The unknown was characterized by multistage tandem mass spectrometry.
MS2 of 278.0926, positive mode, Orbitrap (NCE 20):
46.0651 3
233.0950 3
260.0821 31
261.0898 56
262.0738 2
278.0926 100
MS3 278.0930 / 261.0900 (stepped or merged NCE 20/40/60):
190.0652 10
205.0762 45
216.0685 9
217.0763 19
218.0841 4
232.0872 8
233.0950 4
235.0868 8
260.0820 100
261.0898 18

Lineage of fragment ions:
C16H12N3O2+, minus HO gives C16H11N3O+
1. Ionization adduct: [M+H]+
2. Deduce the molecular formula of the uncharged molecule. C16H11N3O2
3. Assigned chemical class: Organoheterocyclic compounds > Indoles and derivatives > Hydroxyindoles
4. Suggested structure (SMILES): O=Nc1c(-c2c(O)[nH]c3ccccc23)[nH]c2ccccc12
5. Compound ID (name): INDIRUBIN-3'-MONOXIME
